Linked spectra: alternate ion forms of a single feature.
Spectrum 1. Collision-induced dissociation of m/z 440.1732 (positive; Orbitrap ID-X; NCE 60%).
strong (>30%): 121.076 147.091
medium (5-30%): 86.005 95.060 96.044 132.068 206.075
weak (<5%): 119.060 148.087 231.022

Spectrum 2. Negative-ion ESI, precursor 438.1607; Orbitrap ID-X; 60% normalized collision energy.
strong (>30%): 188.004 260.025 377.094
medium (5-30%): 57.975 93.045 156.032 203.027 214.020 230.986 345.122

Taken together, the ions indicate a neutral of 439.1659 from 440.1732 as [M+H]+; 439.1680 from 438.1607 as [M-H]-.
FORMULA: C22H25N5O3S
FRAGMENTS: from the [M-H]- precursor, 203.027 C10H7N2OS-; 93.045 C5H5N2-; 57.975 CNS-
SMILES: CCOC(=O)c1[nH]c2ccc(OC)cc2c1NC(=S)N1CCN(c2ccccn2)CC1
NAME: ETHYL 5-METHOXY-3-{[4-(PYRIDIN-2-YL)PIPERAZINE-1-CARBOTHIOYL]AMINO}-1H-INDOLE-2-CARBOXYLATE
